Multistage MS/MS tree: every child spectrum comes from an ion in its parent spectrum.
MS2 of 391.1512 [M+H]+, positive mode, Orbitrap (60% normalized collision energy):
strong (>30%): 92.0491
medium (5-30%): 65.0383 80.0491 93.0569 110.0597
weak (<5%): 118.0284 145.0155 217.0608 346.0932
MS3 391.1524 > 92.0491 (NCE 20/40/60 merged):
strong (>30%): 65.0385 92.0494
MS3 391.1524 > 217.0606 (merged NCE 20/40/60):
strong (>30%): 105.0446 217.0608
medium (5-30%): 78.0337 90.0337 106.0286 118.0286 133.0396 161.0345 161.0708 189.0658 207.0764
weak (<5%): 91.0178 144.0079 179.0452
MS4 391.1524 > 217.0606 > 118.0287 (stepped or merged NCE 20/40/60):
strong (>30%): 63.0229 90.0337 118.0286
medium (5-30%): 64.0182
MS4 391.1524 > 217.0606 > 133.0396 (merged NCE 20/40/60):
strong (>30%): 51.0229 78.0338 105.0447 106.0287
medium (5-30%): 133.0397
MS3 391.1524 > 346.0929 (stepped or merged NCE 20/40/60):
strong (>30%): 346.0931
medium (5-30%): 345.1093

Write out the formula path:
C20H19N6O3+ -(C14H13N5O3)-> C6H6N+
C20H19N6O3+ -(C9H10N4)-> C11H9N2O3+ -(C4H4O2)-> C7H5N2O+
C20H19N6O3+ -(C2H7N)-> C18H12N5O3+
Q: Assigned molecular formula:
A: C20H18N6O3
Q: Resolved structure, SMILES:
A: CCn1c(=O)[nH]c2cc(C(=O)Nc3cnn(Cc4cccnc4)c3)ccc2c1=O
